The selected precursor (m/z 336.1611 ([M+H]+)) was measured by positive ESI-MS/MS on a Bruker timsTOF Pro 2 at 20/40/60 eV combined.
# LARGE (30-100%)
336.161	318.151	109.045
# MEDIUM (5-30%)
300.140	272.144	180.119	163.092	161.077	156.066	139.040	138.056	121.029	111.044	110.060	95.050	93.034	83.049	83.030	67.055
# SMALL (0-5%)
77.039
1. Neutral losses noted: H2O (water) to 318.151
2. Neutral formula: C18H22FNO4
3. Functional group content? amide; alcohol; benzene ring; aryl fluoride
4. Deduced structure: O=C(NC1CCC(c2cccc(F)c2)C1)C1=CC(O)C(O)C(O)C1
5. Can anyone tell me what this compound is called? (3R,4S,5R)-N-[3-(3-fluorophenyl)cyclopentyl]-3,4,5-trihydroxycyclohex-1-ene-1-carboxamide
